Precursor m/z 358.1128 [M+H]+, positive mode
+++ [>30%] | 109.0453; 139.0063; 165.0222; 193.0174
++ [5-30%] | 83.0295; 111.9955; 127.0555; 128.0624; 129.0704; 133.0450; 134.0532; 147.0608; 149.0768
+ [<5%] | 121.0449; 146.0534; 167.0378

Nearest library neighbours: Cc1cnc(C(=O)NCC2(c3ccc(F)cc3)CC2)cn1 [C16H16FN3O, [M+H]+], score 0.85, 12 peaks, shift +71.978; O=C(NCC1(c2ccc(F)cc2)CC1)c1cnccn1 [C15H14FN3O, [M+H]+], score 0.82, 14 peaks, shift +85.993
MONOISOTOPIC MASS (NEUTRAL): 357.1044
Which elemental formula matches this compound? C19H17ClFN3O
Assign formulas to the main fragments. 193.0174 C9H6ClN2O+; 149.0768 C10H10F+; 147.0608 C10H8F+; 134.0532 C9H7F+; 109.0453 C7H6F+
Diagnostic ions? 109.0453 = fluorobenzyl
Annotated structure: O=c1cc(CN2CCCC2c2ccc(F)cc2)nc2ccc(Cl)cn12
Which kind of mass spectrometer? Bruker timsTOF Pro 2
Energy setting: 60 eV
Collision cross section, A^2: 181.3
